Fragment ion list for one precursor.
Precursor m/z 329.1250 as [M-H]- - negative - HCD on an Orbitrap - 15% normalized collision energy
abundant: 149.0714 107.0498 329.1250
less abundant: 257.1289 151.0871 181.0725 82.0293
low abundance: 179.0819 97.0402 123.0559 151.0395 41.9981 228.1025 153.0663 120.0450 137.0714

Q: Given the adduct [M-H]-, what is the neutral mass? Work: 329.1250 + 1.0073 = 330.1323 Da.
We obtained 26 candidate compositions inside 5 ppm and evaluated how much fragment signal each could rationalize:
C11H19ClN8O2 +1.0 ppm, 100%
C16H18N4O4 -1.6 ppm, 100%
C15H21F2N2O2P +4.3 ppm, 93%
Equal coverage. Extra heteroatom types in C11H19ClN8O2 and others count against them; C16H18N4O4 stands (-1.6 ppm, RDBE 10).
Fragments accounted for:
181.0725 C7H9N4O2-, loss of C9H8O2
107.0498 C7H7O-, loss of C9H10N4O3
82.0293 C4H4NO-, loss of C12H13N3O3
Substructures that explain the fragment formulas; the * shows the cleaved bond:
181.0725 *OC1CCN(C(=O)c2cn(*)nn2)C1
107.0498 *OCc1ccccc1
82.0293 *OC1CCN(*)C1
ID: O=C(O)Cn1cc(C(=O)N2CCC(OCc3ccccc3)C2)nn1  FORMULA: C16H18N4O4
